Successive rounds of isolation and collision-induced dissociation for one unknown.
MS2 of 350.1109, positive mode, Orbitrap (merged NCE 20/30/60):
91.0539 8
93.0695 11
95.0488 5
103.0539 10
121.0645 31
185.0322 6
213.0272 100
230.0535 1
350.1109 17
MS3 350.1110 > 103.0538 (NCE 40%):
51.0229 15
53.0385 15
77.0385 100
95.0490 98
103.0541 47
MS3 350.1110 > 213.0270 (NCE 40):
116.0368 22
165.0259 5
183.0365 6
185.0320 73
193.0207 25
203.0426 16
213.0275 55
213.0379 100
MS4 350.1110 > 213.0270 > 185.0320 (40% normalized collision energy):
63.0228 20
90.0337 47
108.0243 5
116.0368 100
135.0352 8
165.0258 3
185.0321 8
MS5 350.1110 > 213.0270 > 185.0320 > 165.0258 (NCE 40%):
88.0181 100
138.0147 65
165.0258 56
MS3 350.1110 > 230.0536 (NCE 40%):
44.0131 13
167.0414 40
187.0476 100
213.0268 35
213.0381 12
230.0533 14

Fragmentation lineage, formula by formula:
C17H15F3N3O2+ -(C9H8F3N3O2)-> C8H7+
C17H15F3N3O2+ -(C8H11NO)-> C9H4F3N2O+ -(CO)-> C8H4F3N2+ -(FH)-> C8H3F2N2+
C17H15F3N3O2+ -(C8H8O)-> C9H7F3N3O+
ADDUCT	[M+H]+
FORMULA	C17H14F3N3O2
SMILES	O=C(NCCc1ccc(O)cc1)c1ccc2nc(C(F)(F)F)[nH]c2c1
